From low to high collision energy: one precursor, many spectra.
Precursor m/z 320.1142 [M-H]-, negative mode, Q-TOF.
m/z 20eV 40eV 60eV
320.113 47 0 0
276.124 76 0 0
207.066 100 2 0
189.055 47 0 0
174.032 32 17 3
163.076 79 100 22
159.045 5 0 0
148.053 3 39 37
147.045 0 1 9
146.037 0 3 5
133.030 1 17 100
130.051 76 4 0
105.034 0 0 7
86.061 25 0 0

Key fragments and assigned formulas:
276.124 C15H18NO4-; 189.055 C11H9O3-; 174.032 C10H6O3-; 163.076 C10H11O2-; 148.053 C9H8O2-; 133.030 C8H5O2-; 130.051 C5H8NO3-; 86.061 C4H8NO-
What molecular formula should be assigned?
C16H19NO6
SMILES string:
C1(C(=O)N2CCOCC2C(=O)O)COc2cc(OC)ccc2C1
